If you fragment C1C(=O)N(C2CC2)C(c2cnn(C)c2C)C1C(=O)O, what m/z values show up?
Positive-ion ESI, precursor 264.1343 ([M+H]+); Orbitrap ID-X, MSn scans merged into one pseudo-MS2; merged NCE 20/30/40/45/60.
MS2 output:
质荷比	相对强度 (%)	归属
41.0386	14	C3H5+
56.0494	39	C3H6N+
58.0650	18	C3H8N+
79.0542	7
94.0651	9	C6H8N+
96.0808	46	C6H10N+
97.0761	48	C5H9N2+
107.0603	10	C6H7N2+
108.0807	6	C7H10N+
133.0760	36	C8H9N2+
135.0916	100	C8H11N2+
161.0709	30	C9H9N2O+
163.0865	15	C9H11N2O+
179.0815	10	C9H11N2O2+
246.1236	8	C13H16N3O2+
264.1340	54	C13H18N3O3+
